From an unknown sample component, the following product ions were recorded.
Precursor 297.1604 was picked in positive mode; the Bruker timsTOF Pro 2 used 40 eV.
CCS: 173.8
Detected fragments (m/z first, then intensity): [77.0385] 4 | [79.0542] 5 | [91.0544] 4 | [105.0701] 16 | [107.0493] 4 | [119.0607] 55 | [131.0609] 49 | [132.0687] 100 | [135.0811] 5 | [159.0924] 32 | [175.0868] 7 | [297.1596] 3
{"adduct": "[M+H]+", "precursor_ion": "C18H21N2O2+", "fragments": "159.0924 C10H11N2+, 132.0687 C8H8N2+, 131.0609 C8H7N2+, 119.0607 C7H7N2+, 105.0701 C8H9+", "formula": "C18H20N2O2", "rdbe": "10", "smiles": "c1(CC)ccc(OCC(O)Cn2cnc3ccccc32)cc1", "name": "1-(1H-1,3-benzodiazol-1-yl)-3-(4-ethylphenoxy)propan-2-ol"}
